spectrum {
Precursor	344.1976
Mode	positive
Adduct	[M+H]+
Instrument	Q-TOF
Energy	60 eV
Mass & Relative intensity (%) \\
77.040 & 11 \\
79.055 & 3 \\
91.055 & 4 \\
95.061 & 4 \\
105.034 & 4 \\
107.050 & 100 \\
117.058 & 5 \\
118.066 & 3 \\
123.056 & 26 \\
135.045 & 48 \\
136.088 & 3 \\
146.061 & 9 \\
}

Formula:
C19H25N3O3
Top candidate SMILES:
CCc1c(C(=O)N(C)Cc2ccc(C(=O)O)cc2)cnn1C(C)(C)C
Identify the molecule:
4-{[1-(1-tert-butyl-5-ethyl-1H-pyrazol-4-yl)-N-methylformamido]methyl}benzoic acid
